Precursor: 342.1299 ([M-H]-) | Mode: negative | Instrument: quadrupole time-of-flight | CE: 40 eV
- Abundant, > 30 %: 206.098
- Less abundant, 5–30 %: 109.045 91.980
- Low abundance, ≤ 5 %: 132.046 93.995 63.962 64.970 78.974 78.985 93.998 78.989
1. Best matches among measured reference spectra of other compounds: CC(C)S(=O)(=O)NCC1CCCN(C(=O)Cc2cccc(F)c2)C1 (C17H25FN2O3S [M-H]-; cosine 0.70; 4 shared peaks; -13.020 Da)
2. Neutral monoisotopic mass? 343.1366
3. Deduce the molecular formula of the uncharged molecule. C15H22FN3O3S
4. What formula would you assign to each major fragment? 132.046 C8H6NO-; 109.045 C2H9N2OS-; 91.980 CH2NO2S-
5. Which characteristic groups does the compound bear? amide; tertiary amine; sulfonamide; benzene ring; piperazine; aryl fluoride
6. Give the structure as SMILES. CS(=O)(=O)NCCN1CCN(C(=O)Cc2ccccc2F)CC1
